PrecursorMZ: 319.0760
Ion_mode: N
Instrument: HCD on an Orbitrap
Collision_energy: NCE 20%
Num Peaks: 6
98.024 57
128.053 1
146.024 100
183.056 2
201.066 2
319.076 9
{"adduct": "[M-H]-", "formula": "C15H16N2O4S", "precursor_ion": "C15H15N2O4S-", "smiles": "CC1(C)SC(CN2C(=O)c3ccccc3C2=O)NC1C(=O)O"}
